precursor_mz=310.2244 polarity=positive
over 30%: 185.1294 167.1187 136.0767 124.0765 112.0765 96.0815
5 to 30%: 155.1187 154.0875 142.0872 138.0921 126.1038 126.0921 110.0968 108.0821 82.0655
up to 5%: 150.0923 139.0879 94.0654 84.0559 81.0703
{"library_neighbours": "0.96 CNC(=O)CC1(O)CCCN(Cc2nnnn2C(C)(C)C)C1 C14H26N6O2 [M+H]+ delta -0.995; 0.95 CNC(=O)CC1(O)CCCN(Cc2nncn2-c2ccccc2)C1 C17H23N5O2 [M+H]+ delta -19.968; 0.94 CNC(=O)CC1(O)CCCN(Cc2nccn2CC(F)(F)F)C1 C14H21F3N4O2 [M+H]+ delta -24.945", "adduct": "[M+H]+", "neutral_mass": "309.2165", "candidate_formulas": "C12H28FN5O3 (-1.6 ppm), C15H27N5O2 (+2.1 ppm), C13H32N3O3P (-3.3 ppm), C14H31NO6 (+6.4 ppm); 8 CHNOPSFCl formulas within 10 ppm", "formula": "C15H27N5O2", "rdbe": "5", "smiles": "CCCn1c(C)nnc1CN1CCCC(O)(CC(=O)NC)C1", "instrument": "Bruker timsTOF Pro 2", "collision_energy": "40 eV", "ccs": "174.2"}
